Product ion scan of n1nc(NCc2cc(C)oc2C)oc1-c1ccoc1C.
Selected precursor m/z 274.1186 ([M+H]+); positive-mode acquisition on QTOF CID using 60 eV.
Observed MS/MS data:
    Peak m/z    intensity
      67.055          2.8
      79.055          6.9
      81.070          7.5
      94.029          3.6
      96.045         49.8
     106.027          3.6
     106.030         24.2
     107.037         39.0
     109.065        100.0
     121.039          2.0
     144.078          2.1
